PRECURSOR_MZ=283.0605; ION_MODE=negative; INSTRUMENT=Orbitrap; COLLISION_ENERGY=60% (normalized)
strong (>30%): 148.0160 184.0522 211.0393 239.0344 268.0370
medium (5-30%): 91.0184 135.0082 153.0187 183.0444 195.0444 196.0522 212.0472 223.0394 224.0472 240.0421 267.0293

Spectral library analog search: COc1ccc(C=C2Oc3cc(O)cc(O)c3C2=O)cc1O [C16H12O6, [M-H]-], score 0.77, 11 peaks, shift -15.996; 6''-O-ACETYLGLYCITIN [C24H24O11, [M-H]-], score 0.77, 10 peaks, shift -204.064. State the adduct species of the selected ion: [M-H]-. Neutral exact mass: 284.0685. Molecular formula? C16H12O5. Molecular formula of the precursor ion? C16H11O5-. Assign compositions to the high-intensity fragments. 268.0370 C15H8O5-, 267.0293 C15H7O5-, 240.0421 C14H8O4-, 239.0344 C14H7O4-, 91.0184 C6H3O-. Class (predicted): Isoflavonoids. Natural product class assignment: Shikimates and Phenylpropanoids / Isoflavonoids / Isoflavones. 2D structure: COc1cc(-c2coc3cc(O)ccc3c2=O)ccc1O. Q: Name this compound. 3'-Methoxydaidzein.
